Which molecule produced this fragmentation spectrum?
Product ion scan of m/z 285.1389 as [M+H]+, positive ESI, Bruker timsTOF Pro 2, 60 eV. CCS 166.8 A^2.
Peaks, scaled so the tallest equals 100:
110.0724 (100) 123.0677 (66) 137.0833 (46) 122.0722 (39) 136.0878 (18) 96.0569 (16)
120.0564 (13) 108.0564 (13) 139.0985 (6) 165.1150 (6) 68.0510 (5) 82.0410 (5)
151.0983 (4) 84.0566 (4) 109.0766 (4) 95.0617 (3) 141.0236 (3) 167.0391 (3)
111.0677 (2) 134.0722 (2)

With [M+H]+ as the ion type, we get M = 285.1389 - 1.0073 = 284.1316.
Mass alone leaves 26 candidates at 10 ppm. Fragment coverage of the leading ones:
C10H25N2O3PS -2.6 ppm, 99%
C12H20N4O2S +3.3 ppm, 100%
C10H22FN2O4P +5.3 ppm, 99%
C14H18F2N2O2 -7.1 ppm, 100%
Same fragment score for C12H20N4O2S and C14H18F2N2O2; reported formula C12H20N4O2S (error +3.3 ppm, RDBE 5).
With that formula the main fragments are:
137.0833 C6H9N4+, loss of C6H12O2S
136.0878 C7H10N3+, loss of C5H11NO2S
123.0677 C5H7N4+, loss of C7H14O2S
122.0722 C6H8N3+, loss of C6H13NO2S
110.0724 C5H8N3+, loss of C7H13NO2S
Likely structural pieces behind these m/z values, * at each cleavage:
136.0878 *c1nnc(C2CCC2)n1C
122.0722 *c1nnc(C2CCC2)n1*
ID: C=CCCS(=O)(=O)NCc1nnc(C2CCC2)n1C  FORMULA: C12H20N4O2S
